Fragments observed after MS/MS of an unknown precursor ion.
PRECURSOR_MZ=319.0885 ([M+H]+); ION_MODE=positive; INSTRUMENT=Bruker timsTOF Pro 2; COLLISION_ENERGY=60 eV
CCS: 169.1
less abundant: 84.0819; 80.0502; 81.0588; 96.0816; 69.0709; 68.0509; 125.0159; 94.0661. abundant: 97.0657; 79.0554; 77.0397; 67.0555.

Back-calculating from [M+H]+, 319.0885 - 1.0073 yields a neutral mass of 318.0812 Da.
Taking C13H19ClN2O3S from the 77 candidates at 10 ppm (+2.3 ppm error, RDBE 5).
How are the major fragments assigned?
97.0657 C6H9O+, loss of C7H11ClN2O2S
84.0819 C5H10N+, loss of C8H10ClNO3S
79.0554 C6H7+, loss of C7H13ClN2O3S
77.0397 C6H5+, loss of C7H15ClN2O3S; phenyl
67.0555 C5H7+, loss of C8H13ClN2O3S
Substructures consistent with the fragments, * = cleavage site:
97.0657 *CC1(*)CCOCC1
Hence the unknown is Cc1cccc(Cl)c1S(=O)(=O)NC1(CN)CCOCC1, corresponding to C13H19ClN2O3S.
